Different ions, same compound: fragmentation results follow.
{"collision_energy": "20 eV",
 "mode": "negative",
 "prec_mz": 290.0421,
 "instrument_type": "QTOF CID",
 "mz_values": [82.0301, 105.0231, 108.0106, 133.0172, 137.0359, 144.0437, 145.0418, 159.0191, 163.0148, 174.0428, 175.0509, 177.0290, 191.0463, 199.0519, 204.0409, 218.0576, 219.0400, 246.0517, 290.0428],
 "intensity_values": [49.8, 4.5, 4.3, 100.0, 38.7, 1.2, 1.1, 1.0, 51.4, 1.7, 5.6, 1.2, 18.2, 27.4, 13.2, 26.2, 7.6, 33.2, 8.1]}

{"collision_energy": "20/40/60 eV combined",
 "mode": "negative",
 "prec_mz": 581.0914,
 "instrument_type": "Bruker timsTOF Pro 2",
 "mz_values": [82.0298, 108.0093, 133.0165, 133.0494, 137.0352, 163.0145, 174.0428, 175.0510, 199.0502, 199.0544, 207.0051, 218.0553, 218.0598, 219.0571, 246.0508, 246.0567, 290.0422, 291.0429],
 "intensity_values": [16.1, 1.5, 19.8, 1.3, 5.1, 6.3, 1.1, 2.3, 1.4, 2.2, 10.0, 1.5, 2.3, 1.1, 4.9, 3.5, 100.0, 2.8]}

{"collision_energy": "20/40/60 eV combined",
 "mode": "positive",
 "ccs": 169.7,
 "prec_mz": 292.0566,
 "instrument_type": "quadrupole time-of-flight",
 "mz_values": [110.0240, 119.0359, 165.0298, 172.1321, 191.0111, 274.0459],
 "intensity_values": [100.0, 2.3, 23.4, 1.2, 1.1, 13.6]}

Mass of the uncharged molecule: 291.0494 from 290.0421 as [M-H]-, 291.0493 from 581.0914 as [2M-H]-, 291.0493 from 292.0566 as [M+H]+.
Which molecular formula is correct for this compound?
C12H9N3O6
Give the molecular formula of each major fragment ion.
from the [M+H]+ precursor, 274.0459 C12H8N3O5+, 165.0298 C7H5N2O3+, 110.0240 C5H4NO2+
Best-matching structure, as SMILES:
Cc1cc(C(=O)Nc2cc(C(=O)O)cc([N+](=O)[O-])c2)no1
What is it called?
3-(5-methyl-1,2-oxazole-3-amido)-5-nitrobenzoic acid
